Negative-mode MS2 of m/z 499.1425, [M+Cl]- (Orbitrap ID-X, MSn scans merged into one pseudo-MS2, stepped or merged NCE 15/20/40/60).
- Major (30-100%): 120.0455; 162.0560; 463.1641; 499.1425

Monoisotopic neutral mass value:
464.1728
Formula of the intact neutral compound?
C24H25ClN6O2
Annotated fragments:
463.1641 C24H24ClN6O2-, 162.0560 C9H8NO2-, 120.0455 C7H6NO-
What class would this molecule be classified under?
Organoheterocyclic compounds > Diazinanes > Piperazines
Output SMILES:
C=CC(=O)Nc1cccc(Oc2nc(Nc3ccc(N4CCN(C)CC4)cc3)ncc2Cl)c1
